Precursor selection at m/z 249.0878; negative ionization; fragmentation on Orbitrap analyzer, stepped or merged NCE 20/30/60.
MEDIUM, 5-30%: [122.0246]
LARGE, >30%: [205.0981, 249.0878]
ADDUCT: [M-H]-
CANDIDATE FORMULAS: C12H14N2O4 (-1.1 ppm), C7H15ClN6O2 (+2.3 ppm), C7H14F4N2O3 (+4.1 ppm), C13H15FN2S (+4.3 ppm); 6 CHNOPSFCl formulas within 5 ppm
FORMULA: C12H14N2O4
SMILES: O=C(NCC1CCCO1)c1ccnc(C(=O)O)c1
NAME: 4-{[(oxolan-2-yl)methyl]carbamoyl}pyridine-2-carboxylic acid
